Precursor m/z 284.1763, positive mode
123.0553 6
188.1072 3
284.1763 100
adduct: [M+H]+
formula: C17H21N3O
smiles: n1(C)nc(C)cc1C(=O)N1CCCC1Cc1ccccc1
instrument: Orbitrap ID-X
collision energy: 20% (normalized)
